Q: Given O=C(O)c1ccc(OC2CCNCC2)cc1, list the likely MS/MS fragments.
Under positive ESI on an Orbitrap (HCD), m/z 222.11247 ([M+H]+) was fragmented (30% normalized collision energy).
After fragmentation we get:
- 84.08052 / 100
- 56.04929 / 32
- 55.05405 / 8
- 222.11261 / 7
- 42.03372 / 4
- 67.05397 / 3
